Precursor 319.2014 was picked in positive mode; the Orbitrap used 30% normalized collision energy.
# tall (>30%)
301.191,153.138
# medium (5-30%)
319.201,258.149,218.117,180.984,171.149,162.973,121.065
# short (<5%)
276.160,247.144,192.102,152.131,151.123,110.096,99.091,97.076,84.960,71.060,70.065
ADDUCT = [M+H]+
FORMULA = C18H26N2O3
SMILES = COc1ccc(CC(=O)N2CCN(CC(O)C3CC3)CC2)cc1
